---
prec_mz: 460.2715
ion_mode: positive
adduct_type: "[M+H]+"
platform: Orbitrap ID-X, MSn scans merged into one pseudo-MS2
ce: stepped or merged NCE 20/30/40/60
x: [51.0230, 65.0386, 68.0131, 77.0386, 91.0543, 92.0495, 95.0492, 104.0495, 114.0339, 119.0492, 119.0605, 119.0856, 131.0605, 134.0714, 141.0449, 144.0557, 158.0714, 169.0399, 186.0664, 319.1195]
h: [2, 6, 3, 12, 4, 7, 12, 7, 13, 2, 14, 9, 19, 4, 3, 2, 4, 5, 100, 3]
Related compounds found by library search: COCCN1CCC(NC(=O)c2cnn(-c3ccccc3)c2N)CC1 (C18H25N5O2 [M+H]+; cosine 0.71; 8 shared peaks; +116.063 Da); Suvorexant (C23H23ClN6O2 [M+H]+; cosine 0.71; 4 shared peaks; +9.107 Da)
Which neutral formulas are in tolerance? C24H42FNO2S2 (+0.3 ppm), C18H42ClN5O4S (-0.8 ppm), C27H33N5O2 (+1.7 ppm), C19H34F5N5O2 (+2.1 ppm), C17H39FN5O6P (+4.4 ppm); 45 CHNOPSFCl formulas within 5 ppm
State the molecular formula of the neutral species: C27H33N5O2
Marker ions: 91.0543 = benzyl/tropylium, 77.0386 = phenyl
To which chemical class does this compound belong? Pyrazoles
Functional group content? amide; benzene ring; pyrazole
Q: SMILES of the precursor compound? Nc1c(C(=O)NCc2ccc(C(=O)NCCCC3CCCCC3)cc2)cnn1-c1ccccc1
